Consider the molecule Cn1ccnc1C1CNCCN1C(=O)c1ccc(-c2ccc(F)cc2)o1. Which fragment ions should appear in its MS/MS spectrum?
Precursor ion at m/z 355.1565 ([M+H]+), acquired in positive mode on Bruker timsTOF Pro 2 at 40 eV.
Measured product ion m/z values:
[83.0609] 15
[97.0765] 33
[107.0608] 2
[109.0762] 4
[124.0873] 7
[133.0453] 21
[150.0662] 2
[150.1029] 5
[189.0350] 100
[193.1091] 3
[232.0771] 26
[273.1039] 12
